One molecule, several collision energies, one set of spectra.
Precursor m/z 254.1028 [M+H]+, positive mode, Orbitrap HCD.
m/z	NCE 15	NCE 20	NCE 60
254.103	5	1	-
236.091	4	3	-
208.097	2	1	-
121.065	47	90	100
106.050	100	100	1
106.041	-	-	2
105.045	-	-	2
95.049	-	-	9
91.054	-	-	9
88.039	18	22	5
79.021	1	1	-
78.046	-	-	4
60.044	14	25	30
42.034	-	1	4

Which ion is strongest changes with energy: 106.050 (C3H8NO3+) at the low end, 121.065 (C8H9O+) at the high end.
1. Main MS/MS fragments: 121.065 C8H9O+; 106.050 C3H8NO3+; 88.039 C3H6NO2+; 60.044 C2H6NO+
2. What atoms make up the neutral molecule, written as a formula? C12H15NO5
3. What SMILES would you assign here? c1(CC(=O)NC(CO)C(=O)O)ccc(OC)cc1
